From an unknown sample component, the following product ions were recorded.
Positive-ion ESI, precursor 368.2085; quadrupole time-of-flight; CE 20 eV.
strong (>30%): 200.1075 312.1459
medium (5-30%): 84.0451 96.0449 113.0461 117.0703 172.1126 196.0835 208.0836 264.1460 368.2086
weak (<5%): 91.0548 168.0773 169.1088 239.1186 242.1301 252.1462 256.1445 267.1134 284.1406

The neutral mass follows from [M+H]+ as 368.2085 - 1.0073 = 367.2012 Da.
35 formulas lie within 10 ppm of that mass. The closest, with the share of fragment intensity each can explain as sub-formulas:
C20H25N5O2 +1.1 ppm, 100%
C17H26FN5O3 -2.0 ppm, 73%
C17H29ClF3N3 +2.8 ppm, 78%
C15H26ClN9 +3.4 ppm, 91%
C17H29N5O2S -8.1 ppm, 73%
Second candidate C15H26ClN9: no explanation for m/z 84.0451. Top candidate C20H25N5O2: C4H6NO+.
We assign C20H25N5O2, which fits the MS/MS peaks best (+1.1 ppm; RDBE = 11).
Working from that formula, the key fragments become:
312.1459 C16H18N5O2+, loss of butene (C4H8)
264.1460 C12H18N5O2+, loss of C8H8
208.0836 C8H10N5O2+, loss of C12H16
200.1075 C13H14NO+, loss of C7H12N4O
196.0835 C7H10N5O2+, loss of C13H16
172.1126 C12H14N+, loss of C8H12N4O2
117.0703 C9H9+, loss of C11H17N5O2
96.0449 C5H6NO+, loss of C15H20N4O
84.0451 C4H6NO+, loss of C16H20N4O
Substructures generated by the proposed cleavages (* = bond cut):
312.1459 *n1cc(C(=O)NC2CC(=O)N(C3CC3c3ccccc3)C2)nn1
264.1460 *C(*)N1CC(NC(=O)c2cn(C(C)(C)C)nn2)CC1=O
200.1075 *C1CC(=O)N(C2CC2c2ccccc2)C1
196.0835 *N1CC(NC(=O)c2cn(*)nn2)CC1=O
The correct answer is 1-tert-butyl-N-[5-oxo-1-(2-phenylcyclopropyl)pyrrolidin-3-yl]-1H-1,2,3-triazole-4-carboxamide, C20H25N5O2, SMILES CC(C)(C)n1cc(C(=O)NC2CC(=O)N(C3CC3c3ccccc3)C2)nn1.
